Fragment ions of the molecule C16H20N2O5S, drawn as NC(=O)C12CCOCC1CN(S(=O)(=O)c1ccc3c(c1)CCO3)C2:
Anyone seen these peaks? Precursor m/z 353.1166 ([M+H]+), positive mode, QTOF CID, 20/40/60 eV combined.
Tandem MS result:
#1 91.055 / 0.36 = C7H7+
#2 94.066 / 0.05 = C6H8N+
#3 119.050 / 1.00 = C8H7O+
#4 135.045 / 0.39 = C8H7O2+
#5 153.103 / 0.16 = C8H13N2O+
#6 183.012 / 0.71 = C8H7O3S+
#7 185.129 / 0.08
#8 278.085 / 0.09 = C14H16NO3S+
#9 308.096 / 0.91 = C15H18NO4S+
#10 310.093 / 0.07
#11 336.091 / 0.07 = C16H18NO5S+
#12 353.117 / 0.25 = C16H21N2O5S+
